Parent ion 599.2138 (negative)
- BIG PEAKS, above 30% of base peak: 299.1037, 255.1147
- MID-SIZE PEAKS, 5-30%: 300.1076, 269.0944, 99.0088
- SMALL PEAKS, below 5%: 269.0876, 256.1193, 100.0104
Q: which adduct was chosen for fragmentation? [2M-H]-
Chemical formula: C16H16N2O4
Fragment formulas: 299.1037 C16H15N2O4-, 255.1147 C15H15N2O2-, 99.0088 C4H3O3-
Functional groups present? carboxylic acid, lactam, benzene ring
Can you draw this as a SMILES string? Cc1nc(-c2cccc(N3CC(C(=O)O)CC3=O)c2)oc1C
MS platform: Bruker timsTOF Pro 2
Which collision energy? 40 eV
CCS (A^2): 234.6
